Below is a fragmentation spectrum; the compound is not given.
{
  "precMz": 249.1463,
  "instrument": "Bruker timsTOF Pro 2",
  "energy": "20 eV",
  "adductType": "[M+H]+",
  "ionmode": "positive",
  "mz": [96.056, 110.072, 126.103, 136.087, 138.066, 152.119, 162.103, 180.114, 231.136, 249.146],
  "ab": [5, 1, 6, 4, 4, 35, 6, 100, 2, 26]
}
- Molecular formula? C11H16N6O
- What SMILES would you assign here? CC(C)c1cc(NC(=O)C(C)n2cncn2)[nH]n1
- Best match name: N-[3-(propan-2-yl)-1H-pyrazol-5-yl]-2-(1H-1,2,4-triazol-1-yl)propanamide
